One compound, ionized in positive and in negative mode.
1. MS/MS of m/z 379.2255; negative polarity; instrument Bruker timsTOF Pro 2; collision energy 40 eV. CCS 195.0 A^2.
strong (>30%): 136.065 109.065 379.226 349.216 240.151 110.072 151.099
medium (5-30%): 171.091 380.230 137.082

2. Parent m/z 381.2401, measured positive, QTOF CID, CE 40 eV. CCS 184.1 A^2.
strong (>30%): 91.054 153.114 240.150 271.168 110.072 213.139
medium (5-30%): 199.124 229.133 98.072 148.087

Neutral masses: 380.2328 from 379.2255 as [M-H]-, 380.2328 from 381.2401 as [M+H]+.
formula	C21H28N6O
fragments	from the [M-H]- precursor, 349.216 C20H25N6-, 240.151 C15H18N3-, 171.091 C11H11N2-, 151.099 C7H11N4-, 110.072 C5H8N3-
smiles	CCc1nc(CN2CCOCC2c2c(C)nn(Cc3ccccc3)c2C)n[nH]1
